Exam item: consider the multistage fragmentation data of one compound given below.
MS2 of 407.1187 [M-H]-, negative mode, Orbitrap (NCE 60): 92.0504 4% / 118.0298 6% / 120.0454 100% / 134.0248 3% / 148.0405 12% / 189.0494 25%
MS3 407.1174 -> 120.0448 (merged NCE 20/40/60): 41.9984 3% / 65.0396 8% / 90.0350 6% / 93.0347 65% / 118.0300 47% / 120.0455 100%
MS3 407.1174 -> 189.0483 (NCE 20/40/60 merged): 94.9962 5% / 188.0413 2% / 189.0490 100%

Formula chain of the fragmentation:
C21H19N4O3S- -(C14H13N3O2S)-> C7H6NO-
C21H19N4O3S- -(C11H10N2O3)-> C10H9N2S-
formula: C21H20N4O3S
smiles: O=C(Cn1c(=O)oc2ccccc21)NCCn1nc(-c2cccs2)cc1C1CC1
